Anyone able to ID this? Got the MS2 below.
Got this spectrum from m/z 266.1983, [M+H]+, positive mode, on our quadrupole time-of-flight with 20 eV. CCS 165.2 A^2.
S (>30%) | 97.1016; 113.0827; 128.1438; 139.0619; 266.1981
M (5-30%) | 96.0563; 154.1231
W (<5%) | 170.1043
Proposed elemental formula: C13H23N5O
Give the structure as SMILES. CN(C(=O)NCc1ncn(C)n1)C1CCCCCC1
